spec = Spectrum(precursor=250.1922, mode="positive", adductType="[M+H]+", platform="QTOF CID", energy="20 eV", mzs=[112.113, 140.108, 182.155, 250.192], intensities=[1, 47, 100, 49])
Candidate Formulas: C11H24FN3O2 (-1.3 ppm), C14H23N3O (+3.3 ppm), C12H28NO2P (-3.4 ppm), C13H28ClNO (-4.1 ppm), C7H20FN9 (+9.4 ppm)
Formula: C14H23N3O
Fragments: 182.155 C11H20NO+, 140.108 C8H14NO+
Smiles: CC(CC(=O)N1CCCCCCC1)n1ccnc1
